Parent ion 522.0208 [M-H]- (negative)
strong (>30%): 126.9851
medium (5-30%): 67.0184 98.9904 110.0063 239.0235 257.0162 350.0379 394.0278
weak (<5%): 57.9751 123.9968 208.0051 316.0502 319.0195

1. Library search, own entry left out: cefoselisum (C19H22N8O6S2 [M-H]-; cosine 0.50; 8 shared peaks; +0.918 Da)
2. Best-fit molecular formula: C19H17N5O7S3
3. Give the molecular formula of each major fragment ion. 394.0278 C14H12N5O5S2-, 110.0063 C5H4NS-, 98.9904 C4H3OS-, 67.0184 C4H3O-
4. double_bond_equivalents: 14
5. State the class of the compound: Beta lactams
6. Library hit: Ceftiofur
7. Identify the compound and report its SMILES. CON=C(C(=O)NC1C(=O)N2C(C(=O)O)=C(CSC(=O)c3ccco3)CSC12)c1csc(N)n1
8. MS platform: Orbitrap ID-X
9. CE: NCE 15/20/60 merged
